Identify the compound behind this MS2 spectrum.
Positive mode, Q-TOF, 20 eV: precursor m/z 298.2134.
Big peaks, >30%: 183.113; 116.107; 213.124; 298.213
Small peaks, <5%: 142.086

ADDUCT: [M+H]+
FORMULA: C15H27N3O3
GROUPS: amide, alcohol, urea, piperidine
SMILES: O=C(CCNC(=O)N1CCCC(CO)C1)N1CCCCC1
NAME: 3-(hydroxymethyl)-N-[3-oxo-3-(piperidin-1-yl)propyl]piperidine-1-carboxamide
